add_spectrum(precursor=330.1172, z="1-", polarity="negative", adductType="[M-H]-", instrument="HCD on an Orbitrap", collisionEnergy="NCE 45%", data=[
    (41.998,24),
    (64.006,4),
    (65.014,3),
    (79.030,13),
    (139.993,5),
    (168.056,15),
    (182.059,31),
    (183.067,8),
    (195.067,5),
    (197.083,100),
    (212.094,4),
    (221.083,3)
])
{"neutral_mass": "331.1245", "precursor_ion": "C16H14F2N5O-", "fragments": "197.083 C11H9N4-, 182.059 C10H6N4-, 41.998 CNO-", "diagnostic_ions": "41.998 = cyanate", "formula": "C16H15F2N5O", "rdbe": "11", "groups": "amide; benzene ring; pyrazole", "smiles": "Cn1nc(-c2ccccc2)c2c(NC(=O)C3CC3C(F)F)[nH]nc21"}
